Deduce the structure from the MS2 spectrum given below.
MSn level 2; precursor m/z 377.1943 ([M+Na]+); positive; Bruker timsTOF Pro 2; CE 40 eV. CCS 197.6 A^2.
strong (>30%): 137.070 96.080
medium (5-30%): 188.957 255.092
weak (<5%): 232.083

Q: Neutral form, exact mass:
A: 354.2056
Q: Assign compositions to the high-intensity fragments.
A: 137.070 C7H9N2O+, 96.080 C6H10N+
Q: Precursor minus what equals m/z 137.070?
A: C13H17N2NaO
Q: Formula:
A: C20H26N4O2
Q: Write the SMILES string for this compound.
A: CN(C(=O)CN1CCCCC1c1nnc(C2CCC2)o1)c1ccccc1
